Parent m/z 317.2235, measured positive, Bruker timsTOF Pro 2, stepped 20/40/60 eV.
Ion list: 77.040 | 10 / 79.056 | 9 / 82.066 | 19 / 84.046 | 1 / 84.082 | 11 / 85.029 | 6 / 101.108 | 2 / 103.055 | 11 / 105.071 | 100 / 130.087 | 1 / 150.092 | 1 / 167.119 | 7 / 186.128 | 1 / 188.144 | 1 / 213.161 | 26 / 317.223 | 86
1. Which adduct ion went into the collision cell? [M+H]+
2. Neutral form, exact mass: 316.2151
3. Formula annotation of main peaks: 213.161 C11H21N2O2+; 105.071 C8H9+; 103.055 C8H7+; 84.082 C5H10N+; 82.066 C5H8N+
4. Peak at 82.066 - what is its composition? C5H8N+
5. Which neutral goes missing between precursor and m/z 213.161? C8H8
6. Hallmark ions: 84.082 = tetrahydropyridinium (piperidine type); 77.040 = phenyl
7. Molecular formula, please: C19H28N2O2
8. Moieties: amide, tertiary amine, benzene ring, piperidine
9. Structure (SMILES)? CCOC1CC1C(=O)NC1CCN(C(C)c2ccccc2)CC1
10. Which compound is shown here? 2-ethoxy-N-[1-(1-phenylethyl)piperidin-4-yl]cyclopropane-1-carboxamide
